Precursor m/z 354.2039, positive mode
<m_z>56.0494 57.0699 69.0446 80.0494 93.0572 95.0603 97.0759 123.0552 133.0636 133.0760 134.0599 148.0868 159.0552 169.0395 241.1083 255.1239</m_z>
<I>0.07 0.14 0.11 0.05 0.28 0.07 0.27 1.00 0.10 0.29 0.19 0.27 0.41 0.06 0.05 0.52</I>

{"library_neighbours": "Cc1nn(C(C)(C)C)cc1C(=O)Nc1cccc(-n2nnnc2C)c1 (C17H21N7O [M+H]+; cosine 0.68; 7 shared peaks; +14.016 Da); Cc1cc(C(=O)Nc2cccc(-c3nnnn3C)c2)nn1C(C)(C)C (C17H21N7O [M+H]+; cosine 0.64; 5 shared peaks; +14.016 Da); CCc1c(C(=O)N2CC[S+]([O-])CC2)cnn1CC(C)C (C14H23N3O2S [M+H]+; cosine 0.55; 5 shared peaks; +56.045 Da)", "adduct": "[M+H]+", "formula": "C18H23N7O", "diagnostic_ions": "57.0699 = butyl cation", "groups": "amide, benzene ring, pyrazole", "smiles": "CCc1c(C(=O)Nc2cccc(-c3nnnn3C)c2)cnn1C(C)(C)C", "name": "1-tert-butyl-5-ethyl-N-[3-(1-methyl-1H-1,2,3,4-tetrazol-5-yl)phenyl]-1H-pyrazole-4-carboxamide", "instrument": "Orbitrap ID-X", "collision_energy": "60% (normalized)"}
